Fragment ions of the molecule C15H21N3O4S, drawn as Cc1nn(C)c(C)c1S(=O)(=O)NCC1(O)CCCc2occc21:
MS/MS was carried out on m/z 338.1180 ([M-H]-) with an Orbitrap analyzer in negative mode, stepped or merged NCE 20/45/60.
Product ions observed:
338.117 100
188.049 85
173.038 52
109.077 9
78.973 6
77.965 4
135.044 3
320.107 3
63.962 2
202.065 2
